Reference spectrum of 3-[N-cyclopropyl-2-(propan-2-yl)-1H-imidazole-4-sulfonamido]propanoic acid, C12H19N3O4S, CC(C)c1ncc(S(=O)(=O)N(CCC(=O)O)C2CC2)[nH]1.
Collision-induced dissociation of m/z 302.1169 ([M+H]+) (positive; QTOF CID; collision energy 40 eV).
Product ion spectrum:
68.050:10[C4H6N+] 70.065:81[C4H8N+] 82.065:6[C5H8N+] 84.081:25[C5H10N+] 86.060:15[C4H8NO+] 109.077:18[C6H9N2+] 112.076:8[C6H10NO+] 129.049:10[C5H9N2S+] 129.079:10[C6H11NO2+] 173.038:100[C6H9N2O2S+] 175.034:7 230.095:11[C9H16N3O2S+]
Collision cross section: 164.3
